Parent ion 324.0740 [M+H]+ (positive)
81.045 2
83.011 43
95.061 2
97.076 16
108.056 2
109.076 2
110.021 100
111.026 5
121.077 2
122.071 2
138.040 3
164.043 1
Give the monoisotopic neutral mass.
323.0664
Formula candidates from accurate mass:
C10H12F3N5O2S (+1.1 ppm), C8H19Cl2N3O6 (+5.1 ppm), C13H19Cl2NO4 (-7.4 ppm); 75 CHNOPSFCl formulas within 10 ppm
Predicted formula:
C10H12F3N5O2S
Which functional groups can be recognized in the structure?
sulfonamide; pyrazole; trifluoromethyl
Structure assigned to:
1,4-dimethyl-N-[1-(2,2,2-trifluoroethyl)-1H-pyrazol-4-yl]-1H-pyrazole-5-sulfonamide
Structure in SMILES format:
Cc1cnn(C)c1S(=O)(=O)Nc1cnn(CC(F)(F)F)c1
Instrument:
Bruker timsTOF Pro 2
Which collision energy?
60 eV
CCS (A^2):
162.7
